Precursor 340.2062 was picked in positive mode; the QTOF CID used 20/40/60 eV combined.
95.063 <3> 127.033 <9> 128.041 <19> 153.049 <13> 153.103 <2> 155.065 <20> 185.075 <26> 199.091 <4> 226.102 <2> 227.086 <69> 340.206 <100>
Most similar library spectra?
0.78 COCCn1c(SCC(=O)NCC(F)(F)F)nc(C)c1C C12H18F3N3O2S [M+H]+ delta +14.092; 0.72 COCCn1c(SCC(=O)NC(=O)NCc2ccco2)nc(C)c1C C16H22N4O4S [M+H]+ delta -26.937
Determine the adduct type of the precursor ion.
[M+H]+
What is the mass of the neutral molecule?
339.1980
Which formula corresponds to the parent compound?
C17H29N3O2S
Give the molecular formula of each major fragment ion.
227.086 C10H15N2O2S+; 185.075 C8H13N2OS+; 155.065 C7H11N2S+
Structure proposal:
COCCn1c(SCC(=O)NC2CCCCC2C)nc(C)c1C
